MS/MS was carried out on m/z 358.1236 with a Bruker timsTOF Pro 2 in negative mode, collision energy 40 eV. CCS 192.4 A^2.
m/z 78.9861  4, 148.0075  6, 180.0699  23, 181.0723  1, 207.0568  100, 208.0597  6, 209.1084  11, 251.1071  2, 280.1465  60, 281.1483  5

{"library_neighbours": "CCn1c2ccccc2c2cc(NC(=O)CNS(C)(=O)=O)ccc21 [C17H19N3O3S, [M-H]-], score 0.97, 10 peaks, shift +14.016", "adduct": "[M-H]-", "candidate_formulas": "C18H21N3O3S (+1.4 ppm), C14H20F2N5O2P (-3.9 ppm), C12H22N7O2PS (+4.3 ppm), C12H23F2N3O5S (-4.9 ppm), C9H20F2N7O4P (+7.3 ppm); 80 CHNOPSFCl formulas within 10 ppm", "formula": "C18H21N3O3S", "smiles": "CCn1c2ccccc2c2cc(NC(=O)CN(C)S(C)(=O)=O)ccc21"}
